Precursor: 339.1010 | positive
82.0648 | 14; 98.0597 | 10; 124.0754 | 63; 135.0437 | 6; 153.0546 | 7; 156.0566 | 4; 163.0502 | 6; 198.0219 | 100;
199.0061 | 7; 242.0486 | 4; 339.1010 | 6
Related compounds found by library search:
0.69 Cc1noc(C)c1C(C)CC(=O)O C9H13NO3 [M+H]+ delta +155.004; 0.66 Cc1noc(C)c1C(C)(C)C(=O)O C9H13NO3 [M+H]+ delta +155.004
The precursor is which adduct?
[M+H]+
Chemical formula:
C15H18N2O5S
Annotate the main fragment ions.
199.0061 C8H7O4S+; 198.0219 C8H8NO3S+; 124.0754 C7H10NO+; 98.0597 C5H8NO+; 82.0648 C5H8N+
Report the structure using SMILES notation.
Cc1cc(C(=O)O)ccc1S(=O)(=O)NC(C)c1c(C)noc1C
Instrument:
Orbitrap ID-X
Energy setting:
NCE 30%
